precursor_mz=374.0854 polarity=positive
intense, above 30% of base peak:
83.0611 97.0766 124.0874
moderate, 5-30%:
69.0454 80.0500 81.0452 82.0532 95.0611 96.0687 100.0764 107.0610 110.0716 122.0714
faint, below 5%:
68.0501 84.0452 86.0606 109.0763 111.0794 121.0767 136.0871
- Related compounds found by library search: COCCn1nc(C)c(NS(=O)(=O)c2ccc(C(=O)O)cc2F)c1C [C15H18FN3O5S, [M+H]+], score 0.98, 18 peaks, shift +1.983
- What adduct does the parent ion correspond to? [M+H]+
- Give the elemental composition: C14H19N3O5S2
- Determine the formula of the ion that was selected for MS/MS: C14H20N3O5S2+
- Which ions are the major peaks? 124.0874 C6H10N3+; 122.0714 C6H8N3+; 110.0716 C5H8N3+; 107.0610 C6H7N2+; 97.0766 C5H9N2+; 96.0687 C5H8N2+; 95.0611 C5H7N2+; 80.0500 C5H6N+
- Seeing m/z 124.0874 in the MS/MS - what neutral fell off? C8H10O5S2
- Identify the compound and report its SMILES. COCCn1nc(C)c(NS(=O)(=O)c2cc(C)c(C(=O)O)s2)c1C
- MS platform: Bruker timsTOF Pro 2
- Collision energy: 60 eV
